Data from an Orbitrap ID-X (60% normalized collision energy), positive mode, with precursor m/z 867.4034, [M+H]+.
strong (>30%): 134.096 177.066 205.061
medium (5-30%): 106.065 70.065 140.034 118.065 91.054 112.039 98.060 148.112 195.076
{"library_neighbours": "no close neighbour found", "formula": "C45H54N8O10", "diagnostic_ions": "91.054 = benzyl/tropylium, 70.065 = pyrrolinium (proline/pyrrolidine immonium)", "class": "Organic acids and derivatives > Peptidomimetics > Depsipeptides", "smiles": "CCC1NC(=O)C(NC(=O)c2ncccc2O)C(C)OC(=O)C(c2ccccc2)NC(=O)C2CC(=O)CCN2C(=O)C(Cc2ccc(N(C)C)cc2)N(C)C(=O)C2CCCN2C1=O", "name": "Pristinamycin IA"}
